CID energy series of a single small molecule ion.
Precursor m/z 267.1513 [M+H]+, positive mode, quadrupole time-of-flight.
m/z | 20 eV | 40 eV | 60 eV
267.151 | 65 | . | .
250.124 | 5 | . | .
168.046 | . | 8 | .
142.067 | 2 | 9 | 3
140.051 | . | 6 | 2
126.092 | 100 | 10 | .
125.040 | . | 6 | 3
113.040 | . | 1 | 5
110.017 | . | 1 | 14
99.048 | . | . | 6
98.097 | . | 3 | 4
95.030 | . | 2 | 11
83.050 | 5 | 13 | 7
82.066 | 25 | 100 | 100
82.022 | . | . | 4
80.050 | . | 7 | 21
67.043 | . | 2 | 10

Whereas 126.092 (C7H12NO+) is the most intense fragment under gentle conditions, 82.066 (C5H8N+) prevails under harsh ones.
Formula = C14H19FN2O2
Name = N-(3-fluoro-5-methoxyphenyl)-2-(piperidin-4-yl)acetamide
Smiles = C(=O)(CC1CCNCC1)Nc1cc(F)cc(OC)c1
